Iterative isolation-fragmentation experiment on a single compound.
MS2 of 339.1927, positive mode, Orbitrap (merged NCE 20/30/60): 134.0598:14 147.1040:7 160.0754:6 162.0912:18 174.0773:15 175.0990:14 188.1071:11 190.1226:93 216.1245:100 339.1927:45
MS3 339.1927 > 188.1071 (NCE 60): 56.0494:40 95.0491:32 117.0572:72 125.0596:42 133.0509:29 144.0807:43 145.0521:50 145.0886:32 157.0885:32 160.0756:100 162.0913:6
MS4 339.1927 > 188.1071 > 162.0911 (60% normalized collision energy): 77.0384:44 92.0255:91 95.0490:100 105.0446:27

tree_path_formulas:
C18H23N6O+ -(C6H9N5)-> C12H14NO+ -(C2H2)-> C10H12NO+
Adduct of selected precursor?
[M+H]+
Elemental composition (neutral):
C18H22N6O
In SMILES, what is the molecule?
COc1cccc(N2CCCC(Nc3ncnc4c3cnn4C)C2)c1
